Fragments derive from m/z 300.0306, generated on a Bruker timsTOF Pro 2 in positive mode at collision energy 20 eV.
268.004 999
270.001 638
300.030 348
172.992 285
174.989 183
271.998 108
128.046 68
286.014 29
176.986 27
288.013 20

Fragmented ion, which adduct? [M+H]+. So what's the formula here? C12H11Cl2N3O2. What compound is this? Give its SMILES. COC(=O)c1ncn(CCc2cccc(Cl)c2Cl)n1.
